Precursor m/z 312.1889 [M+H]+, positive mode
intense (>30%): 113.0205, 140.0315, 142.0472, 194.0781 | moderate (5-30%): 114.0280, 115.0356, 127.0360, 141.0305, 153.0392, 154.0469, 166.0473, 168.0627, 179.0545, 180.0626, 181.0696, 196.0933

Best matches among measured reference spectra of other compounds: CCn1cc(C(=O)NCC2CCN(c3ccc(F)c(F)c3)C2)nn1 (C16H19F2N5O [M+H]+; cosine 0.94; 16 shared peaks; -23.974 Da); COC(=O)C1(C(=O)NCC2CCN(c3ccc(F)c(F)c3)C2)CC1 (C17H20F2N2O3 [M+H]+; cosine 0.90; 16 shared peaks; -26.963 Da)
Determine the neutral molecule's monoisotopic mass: 311.1809
Possible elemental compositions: C13H24F3N3O2 (-1.4 ppm), C16H23F2N3O (+2.3 ppm), C14H28F2NO2P (-3.0 ppm), C19H22FN3 (+5.9 ppm), C11H26FN5O2S (+8.0 ppm); 18 CHNOPSFCl formulas within 10 ppm
Assigned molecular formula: C16H23F2N3O
SMILES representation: CCC(C)NC(=O)NCC1CCN(c2ccc(F)c(F)c2)C1
Known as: 3-(butan-2-yl)-1-{[1-(3,4-difluorophenyl)pyrrolidin-3-yl]methyl}urea
Instrument: Bruker timsTOF Pro 2
CE: 60 eV
Collision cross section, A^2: 172.4
